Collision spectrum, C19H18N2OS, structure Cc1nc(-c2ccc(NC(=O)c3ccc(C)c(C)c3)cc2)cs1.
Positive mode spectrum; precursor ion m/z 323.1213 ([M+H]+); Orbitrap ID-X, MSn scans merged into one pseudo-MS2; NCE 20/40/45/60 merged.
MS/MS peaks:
51.023 130
65.038 192
77.038 518
79.054 532
91.054 448
95.049 299
103.054 284
105.070 536
121.011 173
123.080 170
133.065 979
133.076 231
148.021 125
189.048 400
323.121 999
